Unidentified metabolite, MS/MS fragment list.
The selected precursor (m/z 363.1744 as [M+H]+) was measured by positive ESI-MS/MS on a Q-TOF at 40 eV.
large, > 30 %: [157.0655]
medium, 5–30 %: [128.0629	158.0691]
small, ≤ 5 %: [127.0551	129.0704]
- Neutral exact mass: 362.1664
- Can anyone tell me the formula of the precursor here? C19H27N2O3S+
- Product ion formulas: 157.0655 C11H9O+, 129.0704 C10H9+, 128.0629 C10H8+
- What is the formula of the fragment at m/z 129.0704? C10H9+
- Product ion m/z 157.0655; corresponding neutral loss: C8H18N2O2S
- Elemental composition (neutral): C19H26N2O3S
- Rings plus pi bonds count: 8
- Key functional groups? tertiary amine; sulfonamide; benzene ring; piperidine; furan
- What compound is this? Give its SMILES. CN(CC1CCCN(Cc2ccc(-c3ccccc3)o2)C1)S(C)(=O)=O
- Name: N-methyl-N-({1-[(5-phenylfuran-2-yl)methyl]piperidin-3-yl}methyl)methanesulfonamide
